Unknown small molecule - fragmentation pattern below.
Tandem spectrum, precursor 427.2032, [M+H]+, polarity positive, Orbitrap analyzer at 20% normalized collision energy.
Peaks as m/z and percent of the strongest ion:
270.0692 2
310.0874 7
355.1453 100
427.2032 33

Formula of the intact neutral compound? C20H26N8OS
Q: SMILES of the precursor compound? s1nc(CN(CC)C(C)(C)CO)cc1Nc1nc(C)cn2c(-c3cn[nH]c3)cnc12
